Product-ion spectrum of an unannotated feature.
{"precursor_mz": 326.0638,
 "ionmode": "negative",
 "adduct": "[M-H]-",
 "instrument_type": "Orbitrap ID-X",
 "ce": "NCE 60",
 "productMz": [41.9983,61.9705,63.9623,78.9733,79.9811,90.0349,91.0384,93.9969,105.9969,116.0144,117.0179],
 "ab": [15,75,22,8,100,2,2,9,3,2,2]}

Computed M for [M-H]-: 326.0638 + 1.0073 = 327.0711
5 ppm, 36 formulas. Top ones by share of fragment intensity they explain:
C13H17N3O3S2 -0.2 ppm, 100%
C10H15F2N3O5S +3.1 ppm, 99%
C10H18FN3O4S2 -3.7 ppm, 99%
C8H12F3N7O2S -4.4 ppm, 100%
Parsimony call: C13H17N3O3S2 (-0.2 ppm, RDBE 7) beats C8H12F3N7O2S, which covers the fragments equally but needs more heteroatom kinds.
Fragment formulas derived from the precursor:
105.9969 C2H4NO2S-, loss of C11H12N2OS
93.9969 CH4NO2S-, loss of C12H12N2OS
79.9811 H2NO2S-, loss of C13H14N2OS
78.9733 HNO2S-, loss of C13H15N2OS
63.9623 O2S-, loss of C13H16N3OS
61.9705 NOS-, loss of C13H16N2O2S
41.9983 CNO-, loss of C12H16N2O2S2; cyanate
Likely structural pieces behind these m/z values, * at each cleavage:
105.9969 *CCS(N)(=O)=O
93.9969 *CS(N)(=O)=O
79.9811 *S(N)(=O)=O
78.9733 *S(N)(=O)=O
Taken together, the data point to n1(-c2sccc2C(=O)NCCS(N)(=O)=O)c(C)ccc1C (C13H17N3O3S2).
